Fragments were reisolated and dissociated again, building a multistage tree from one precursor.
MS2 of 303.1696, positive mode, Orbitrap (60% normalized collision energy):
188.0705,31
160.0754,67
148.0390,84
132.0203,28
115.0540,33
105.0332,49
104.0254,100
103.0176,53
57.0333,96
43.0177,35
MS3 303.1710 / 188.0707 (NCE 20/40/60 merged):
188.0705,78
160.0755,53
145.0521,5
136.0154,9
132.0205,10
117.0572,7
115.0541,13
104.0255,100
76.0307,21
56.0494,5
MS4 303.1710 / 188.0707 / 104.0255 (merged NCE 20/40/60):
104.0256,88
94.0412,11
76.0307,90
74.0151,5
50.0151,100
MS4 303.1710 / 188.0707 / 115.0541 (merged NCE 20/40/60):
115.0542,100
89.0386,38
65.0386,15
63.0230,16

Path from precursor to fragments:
C17H23N2O3+, minus C6H13NO gives C11H10NO2+, minus C4H6NO gives C7H4O+
ADDUCT	[M+H]+
FORMULA	C17H22N2O3
SMILES	CC1(NC(=O)c2ccc(C(=O)NC3CC3)cc2)CCCOC1
NAME	N1-cyclopropyl-N4-(3-methyloxan-3-yl)benzene-1,4-dicarboxamide
